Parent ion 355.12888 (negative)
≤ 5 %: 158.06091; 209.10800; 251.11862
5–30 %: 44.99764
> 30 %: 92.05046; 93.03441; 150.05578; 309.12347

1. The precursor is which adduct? [M+HCOO]-
2. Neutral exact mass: 310.1317
3. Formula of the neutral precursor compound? C18H18N2O3
4. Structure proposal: O=C(COc1ccccc1)NC1CC(=O)N(c2ccccc2)C1
5. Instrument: Orbitrap ID-X, MSn scans merged into one pseudo-MS2
6. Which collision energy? merged NCE 15/20/40/60
